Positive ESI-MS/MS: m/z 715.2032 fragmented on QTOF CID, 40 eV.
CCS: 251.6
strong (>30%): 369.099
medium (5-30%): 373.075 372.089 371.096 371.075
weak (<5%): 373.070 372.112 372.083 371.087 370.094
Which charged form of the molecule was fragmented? [2M+Na]+. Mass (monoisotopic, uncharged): 346.1084. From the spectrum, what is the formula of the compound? C18H19ClN2O3.
